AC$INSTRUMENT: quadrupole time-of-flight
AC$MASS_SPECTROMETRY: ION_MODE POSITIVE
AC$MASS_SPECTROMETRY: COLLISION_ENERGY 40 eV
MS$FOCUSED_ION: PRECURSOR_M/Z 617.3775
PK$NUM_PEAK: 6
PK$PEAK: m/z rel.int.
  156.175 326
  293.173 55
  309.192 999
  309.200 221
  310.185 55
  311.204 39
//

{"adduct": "[2M+H]+", "neutral_mass": "308.1848", "formula": "C15H24N4O3", "fragments": "309.192 C15H25N4O3+, 156.175 C10H22N+", "rdbe": "6", "groups": "amide, piperidine, pyrimidine", "smiles": "CC(C)CCC1CCN(C(=O)c2[nH]c(=O)[nH]c(=O)c2N)CC1"}
